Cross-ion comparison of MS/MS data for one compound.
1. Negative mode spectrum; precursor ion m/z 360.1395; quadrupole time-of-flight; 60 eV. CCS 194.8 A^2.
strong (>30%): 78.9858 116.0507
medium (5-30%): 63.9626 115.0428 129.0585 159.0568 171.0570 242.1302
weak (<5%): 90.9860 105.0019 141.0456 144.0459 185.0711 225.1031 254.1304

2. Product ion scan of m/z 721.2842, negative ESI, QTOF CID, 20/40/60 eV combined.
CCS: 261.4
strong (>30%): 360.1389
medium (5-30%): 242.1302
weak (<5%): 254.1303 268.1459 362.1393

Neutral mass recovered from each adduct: 361.1468 from 360.1395 as [M-H]-, 361.1457 from 721.2842 as [2M-H]-.
FORMULA: C18H23N3O3S
FRAGMENTS: from the [M-H]- precursor, 242.1302 C14H16N3O-; 159.0568 C9H7N2O-; 116.0507 C8H6N-; 115.0428 C8H5N-; 78.9858 CH3O2S-
SMILES: c1c(C(=O)N2CCC(N3CCS(=O)(=O)CC3)CC2)[nH]c2ccccc12
